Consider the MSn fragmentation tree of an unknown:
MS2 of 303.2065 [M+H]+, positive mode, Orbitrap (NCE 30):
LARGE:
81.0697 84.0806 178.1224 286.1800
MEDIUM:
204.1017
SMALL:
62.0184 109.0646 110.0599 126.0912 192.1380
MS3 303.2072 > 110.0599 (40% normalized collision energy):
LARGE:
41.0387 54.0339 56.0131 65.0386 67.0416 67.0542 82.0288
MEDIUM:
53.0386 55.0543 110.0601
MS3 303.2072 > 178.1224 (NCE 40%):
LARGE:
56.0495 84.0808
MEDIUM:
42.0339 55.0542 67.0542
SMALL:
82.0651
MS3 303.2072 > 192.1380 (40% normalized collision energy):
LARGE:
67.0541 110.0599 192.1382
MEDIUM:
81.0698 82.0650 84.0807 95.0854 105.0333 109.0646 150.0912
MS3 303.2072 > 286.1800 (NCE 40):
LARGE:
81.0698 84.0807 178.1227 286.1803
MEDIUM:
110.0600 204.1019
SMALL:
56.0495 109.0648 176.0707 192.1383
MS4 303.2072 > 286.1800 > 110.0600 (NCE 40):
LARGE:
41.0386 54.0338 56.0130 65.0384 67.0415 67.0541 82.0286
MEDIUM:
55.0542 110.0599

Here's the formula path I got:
C18H27N2O2+ -(C12H19NO)-> C6H8NO+
C18H27N2O2+ -(C7H11NO)-> C11H16NO+
C18H27N2O2+ -(C6H9NO)-> C12H18NO+
C18H27N2O2+ -(H3N)-> C18H24NO2+ -(C12H16O)-> C6H8NO+
- Predicted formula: C18H26N2O2
- SMILES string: NC1CCC(C(=O)N2CCC(Oc3ccccc3)CC2)CC1
